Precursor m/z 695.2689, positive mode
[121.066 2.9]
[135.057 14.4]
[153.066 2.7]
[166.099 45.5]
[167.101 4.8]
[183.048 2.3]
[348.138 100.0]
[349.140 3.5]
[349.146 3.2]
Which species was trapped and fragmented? [2M+H]+. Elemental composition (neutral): C17H21N3O3S. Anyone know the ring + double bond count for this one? 9. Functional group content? amide; sulfone; benzene ring; imidazole. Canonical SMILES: CC(c1ccc(S(C)(=O)=O)cc1)N(C)C(=O)c1cn2c(n1)CCC2. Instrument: Bruker timsTOF Pro 2. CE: 20/40/60 eV combined. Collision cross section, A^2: 242.7.
